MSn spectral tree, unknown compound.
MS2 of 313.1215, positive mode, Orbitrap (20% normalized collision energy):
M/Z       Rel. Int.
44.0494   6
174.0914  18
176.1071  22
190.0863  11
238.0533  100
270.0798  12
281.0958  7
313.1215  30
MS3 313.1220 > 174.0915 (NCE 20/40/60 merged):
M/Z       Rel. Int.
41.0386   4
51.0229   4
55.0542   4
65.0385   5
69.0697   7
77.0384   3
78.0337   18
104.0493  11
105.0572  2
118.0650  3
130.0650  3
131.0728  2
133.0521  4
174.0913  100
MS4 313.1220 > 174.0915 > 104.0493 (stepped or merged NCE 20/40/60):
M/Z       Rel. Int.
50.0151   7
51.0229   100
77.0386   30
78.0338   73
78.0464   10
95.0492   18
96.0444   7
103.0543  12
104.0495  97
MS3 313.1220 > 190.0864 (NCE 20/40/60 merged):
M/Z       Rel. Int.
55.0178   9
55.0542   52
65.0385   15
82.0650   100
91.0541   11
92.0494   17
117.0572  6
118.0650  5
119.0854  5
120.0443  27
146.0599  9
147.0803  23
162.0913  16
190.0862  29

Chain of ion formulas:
C14H21N2O4S+ -(C3H9NO3S)-> C11H12NO+ -(C4H6O)-> C7H6N+
adduct	[M+H]+
formula	C14H20N2O4S
smiles	COCCNS(=O)(=O)c1ccc(N2CCCCC2=O)cc1
name	N-(2-methoxyethyl)-4-(2-oxo-1-piperidinyl)benzenesulfonamide
